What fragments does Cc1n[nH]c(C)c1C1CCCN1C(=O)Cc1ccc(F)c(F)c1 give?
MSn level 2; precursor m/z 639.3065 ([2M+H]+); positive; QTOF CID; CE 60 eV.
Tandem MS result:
+++, over 30%	320.1565 70.0654
++, 5 to 30%	224.0864 206.0956 180.0823 149.1092 97.0778
Collision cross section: 233.9
